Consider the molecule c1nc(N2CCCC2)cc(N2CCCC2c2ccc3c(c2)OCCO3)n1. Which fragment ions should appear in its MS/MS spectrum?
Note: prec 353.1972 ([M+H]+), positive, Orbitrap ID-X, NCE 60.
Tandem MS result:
70.065 / 74 C4H8N+
91.054 / 66 C7H7+
105.070 / 129 C8H9+
115.054 / 135 C9H7+
117.070 / 572 C9H9+
118.041 / 86
121.076 / 82
133.064 / 212 C9H9O+
145.064 / 287 C10H9O+
146.072 / 98
149.059 / 193 C9H9O2+
149.082 / 201 C7H9N4+
149.095 / 253 C8H11N3+
150.089 / 234 C7H10N4+
165.113 / 223 C8H13N4+
174.067 / 564
177.113 / 473 C9H13N4+
178.121 / 230 C9H14N4+
189.091 / 999 C12H13O2+
217.145 / 470 C12H17N4+
